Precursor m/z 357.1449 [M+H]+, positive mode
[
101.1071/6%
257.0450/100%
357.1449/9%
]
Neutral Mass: 356.1381
Formula: C20H24N2S2
Precursor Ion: C20H25N2S2+
Class: Organoheterocyclic compounds > Benzothiepins > Dibenzothiepins
Smiles: CSc1ccc2c(c1)C(N1CCN(C)CC1)Cc1ccccc1S2
Instrument: Orbitrap ID-X
Collision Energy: NCE 15
